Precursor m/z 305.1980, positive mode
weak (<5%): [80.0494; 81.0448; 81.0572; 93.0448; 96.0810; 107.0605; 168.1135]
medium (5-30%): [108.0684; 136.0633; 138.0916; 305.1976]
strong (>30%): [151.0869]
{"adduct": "[M+H]+", "formula": "C16H24N4O2", "smiles": "Cc1noc(C)c1C(C)CNC(=O)c1cc(C(C)C)n(C)n1", "instrument": "Bruker timsTOF Pro 2", "collision_energy": "stepped 20/40/60 eV", "ccs": "175.5"}
